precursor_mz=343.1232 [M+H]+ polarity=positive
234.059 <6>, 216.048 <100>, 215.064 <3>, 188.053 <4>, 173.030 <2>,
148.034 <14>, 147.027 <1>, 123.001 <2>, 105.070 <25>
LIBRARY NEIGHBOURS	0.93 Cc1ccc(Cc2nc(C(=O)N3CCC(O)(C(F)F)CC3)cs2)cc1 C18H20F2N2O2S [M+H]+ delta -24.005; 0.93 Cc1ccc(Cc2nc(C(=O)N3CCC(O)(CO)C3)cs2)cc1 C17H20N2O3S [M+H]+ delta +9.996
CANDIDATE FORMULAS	C17H18N4O2S (+2.6 ppm), C14H22ClF3N2S (+4.4 ppm), C19H19ClN2O2 (+7.1 ppm), C14H14N8O3 (-8.7 ppm); 79 CHNOPSFCl formulas within 10 ppm
FORMULA	C17H18N4O2S
FRAGMENTS	216.048 C12H10NOS+, 188.053 C11H10NS+, 105.070 C8H9+
SMILES	Cc1ccc(Cc2nc(C(=O)NC(C)(C)c3ncon3)cs2)cc1
INSTRUMENT	Bruker timsTOF Pro 2
COLLISION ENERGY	40 eV
CCS	185.2
